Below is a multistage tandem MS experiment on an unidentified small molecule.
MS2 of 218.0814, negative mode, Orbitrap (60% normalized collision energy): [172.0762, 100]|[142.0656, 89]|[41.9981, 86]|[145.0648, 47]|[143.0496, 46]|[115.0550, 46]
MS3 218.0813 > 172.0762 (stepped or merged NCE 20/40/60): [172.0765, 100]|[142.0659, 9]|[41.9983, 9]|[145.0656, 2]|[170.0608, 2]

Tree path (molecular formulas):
C12H12NO3- -(CH2O2)-> C11H10NO-
ADDUCT: [M-H]-
FORMULA: C12H13NO3
SMILES: O=C(O)CNC(=O)c1ccc2c(c1)CCC2
